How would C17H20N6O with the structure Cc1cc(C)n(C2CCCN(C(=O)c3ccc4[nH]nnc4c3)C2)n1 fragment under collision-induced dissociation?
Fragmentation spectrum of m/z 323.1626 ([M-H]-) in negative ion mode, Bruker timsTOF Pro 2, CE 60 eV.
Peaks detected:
95.061: 100% C5H7N2-
117.033: 65%
89.027: 55% C6H3N-
173.047: 48% C8H5N4O-
227.094: 24% C12H11N4O-
90.034: 14% C6H4N-
199.062: 12% C10H7N4O-
88.019: 9% C6H2N-
118.029: 7%
145.040: 6% C8H5N2O-
187.062: 6% C9H7N4O-
115.029: 5%
Collision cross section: 184.1
